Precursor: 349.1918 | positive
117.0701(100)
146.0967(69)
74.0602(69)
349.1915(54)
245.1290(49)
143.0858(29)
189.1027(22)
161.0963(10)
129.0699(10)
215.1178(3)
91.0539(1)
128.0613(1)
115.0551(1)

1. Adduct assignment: [M+H]+
2. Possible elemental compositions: C22H24N2O2 (+2.1 ppm), C17H22F2N6 (-8.3 ppm), C15H29N2O5P (+8.9 ppm); 41 CHNOPSFCl formulas within 10 ppm
3. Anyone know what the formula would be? C22H24N2O2
4. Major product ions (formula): 245.1290 C14H17N2O2+, 146.0967 C10H12N+, 143.0858 C11H11+, 117.0701 C9H9+, 74.0602 C3H8NO+
5. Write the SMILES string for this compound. O=C(NC1CCOC(c2ccccc2)C1)NC1C2Cc3ccccc3C21
6. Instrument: Bruker timsTOF Pro 2
7. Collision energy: 20 eV
8. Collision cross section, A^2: 186.2
